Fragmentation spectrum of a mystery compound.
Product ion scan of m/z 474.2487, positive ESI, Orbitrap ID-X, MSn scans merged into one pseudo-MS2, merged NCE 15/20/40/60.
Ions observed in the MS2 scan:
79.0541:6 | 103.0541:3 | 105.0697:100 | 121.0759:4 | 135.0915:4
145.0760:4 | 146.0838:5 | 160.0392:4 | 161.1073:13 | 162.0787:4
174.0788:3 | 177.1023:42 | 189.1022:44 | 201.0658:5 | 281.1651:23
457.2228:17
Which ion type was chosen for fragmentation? [M+NH4]+
What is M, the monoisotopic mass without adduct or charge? 456.2161
Formula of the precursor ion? C27H32N5O3+
Annotated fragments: 189.1022 C11H13N2O+; 177.1023 C10H13N2O+; 105.0697 C8H9+
Identify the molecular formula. C27H28N4O3
Rings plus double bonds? 16
Annotated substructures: amide, lactam, urea, benzene ring
Translate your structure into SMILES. Cc1ccc(CNC(=O)c2cccc(CNC(=O)Nc3ccc4c(c3)CCC(=O)N4C)c2)cc1
